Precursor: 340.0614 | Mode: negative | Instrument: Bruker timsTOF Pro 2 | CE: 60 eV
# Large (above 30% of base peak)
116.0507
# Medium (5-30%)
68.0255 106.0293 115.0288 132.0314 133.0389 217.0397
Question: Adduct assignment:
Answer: [M-H]-
Question: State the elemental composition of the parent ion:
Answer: C16H11ClN5O2-
Question: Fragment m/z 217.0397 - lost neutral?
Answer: C2H6ClN3O
Question: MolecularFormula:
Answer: C16H12ClN5O2
Question: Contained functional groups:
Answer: amide, benzene ring, aryl chloride
Question: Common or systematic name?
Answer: 2-chloro-5-[3-(1H-1,2,3-triazol-1-yl)benzamido]benzamide
Question: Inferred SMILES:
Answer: C(N)(=O)c1cc(NC(=O)c2cccc(-n3ccnn3)c2)ccc1Cl
